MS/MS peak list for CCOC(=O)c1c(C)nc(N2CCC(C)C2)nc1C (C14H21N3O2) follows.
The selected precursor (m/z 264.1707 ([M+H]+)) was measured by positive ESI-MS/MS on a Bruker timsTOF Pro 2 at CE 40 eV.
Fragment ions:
108.0448(63); 150.0666(50); 153.0663(21); 162.0666(212); 168.0772(73); 180.0771(999); 190.1344(32); 208.1084(37); 218.1291(304); 234.1239(158); 236.1397(615)
CCS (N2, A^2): 165.3
